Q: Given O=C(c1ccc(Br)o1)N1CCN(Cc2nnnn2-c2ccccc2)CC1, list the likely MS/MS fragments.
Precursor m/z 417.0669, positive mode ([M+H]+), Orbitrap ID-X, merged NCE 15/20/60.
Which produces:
97.0760  2 [C5H9N2+]
98.0838  5 [C5H10N2+]
158.9440  3
172.9234  61 [C5H2BrO2+]
215.9657  21 [C7H7BrNO2+]
241.9813  14 [C9H9BrNO2+]
271.0079  100 [C10H12BrN2O2+]
